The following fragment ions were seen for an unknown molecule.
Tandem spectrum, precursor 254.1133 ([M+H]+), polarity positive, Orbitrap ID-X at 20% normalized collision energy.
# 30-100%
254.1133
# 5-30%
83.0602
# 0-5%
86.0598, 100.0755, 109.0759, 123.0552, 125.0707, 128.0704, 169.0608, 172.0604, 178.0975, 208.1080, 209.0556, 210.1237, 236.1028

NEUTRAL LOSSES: H2O (water) to 236.1028, CO2 (carbon dioxide) to 210.1237, C2H7N (dimethylamine or ethylamine) to 209.0556, CH2O2 (formic acid (or H2O + CO)) to 208.1080
FORMULA: C11H15N3O4
SMILES: CCN1C(=O)COC(C(=O)O)C1c1ccnn1C
